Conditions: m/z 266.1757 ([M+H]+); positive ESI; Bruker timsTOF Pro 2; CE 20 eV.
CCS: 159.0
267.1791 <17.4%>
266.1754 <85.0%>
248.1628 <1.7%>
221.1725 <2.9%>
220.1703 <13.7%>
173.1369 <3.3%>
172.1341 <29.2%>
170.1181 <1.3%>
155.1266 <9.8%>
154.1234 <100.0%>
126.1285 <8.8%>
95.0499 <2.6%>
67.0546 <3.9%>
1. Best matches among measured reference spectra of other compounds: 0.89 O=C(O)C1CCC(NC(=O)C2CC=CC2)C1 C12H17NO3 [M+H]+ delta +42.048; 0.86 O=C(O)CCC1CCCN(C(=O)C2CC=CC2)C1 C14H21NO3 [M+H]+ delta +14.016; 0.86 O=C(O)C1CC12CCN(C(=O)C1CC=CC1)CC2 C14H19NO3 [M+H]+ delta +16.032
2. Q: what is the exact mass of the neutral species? 265.1678
3. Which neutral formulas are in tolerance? C15H23NO3 (+2.4 ppm), C10H24ClN5O (+5.6 ppm), C13H20FN5 (-7.0 ppm); 8 CHNOPSFCl formulas within 10 ppm
4. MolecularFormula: C15H23NO3
5. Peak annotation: 220.1703 C14H22NO+, 172.1341 C9H18NO2+, 154.1234 C9H16NO+
6. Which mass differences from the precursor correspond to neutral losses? CH2O2 (formic acid (or H2O + CO)) to 220.1703
7. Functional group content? carboxylic acid, amide, piperidine
8. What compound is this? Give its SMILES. CC(C)(C(=O)O)C1CCCN(C(=O)C2CC=CC2)C1
